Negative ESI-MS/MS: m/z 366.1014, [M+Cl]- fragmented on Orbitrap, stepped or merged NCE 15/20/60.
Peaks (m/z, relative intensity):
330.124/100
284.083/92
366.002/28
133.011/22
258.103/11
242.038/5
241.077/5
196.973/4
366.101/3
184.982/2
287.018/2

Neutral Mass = 331.1321
Precursor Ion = C20H17ClN3O2-
Fragments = 330.124 C20H16N3O2-, 284.083 C18H10N3O-, 258.103 C17H12N3-, 241.077 C17H9N2-
Formula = C20H17N3O2
Smiles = CCOC(=O)Nc1cccc(-c2nccc3c2[nH]c2ccccc23)c1
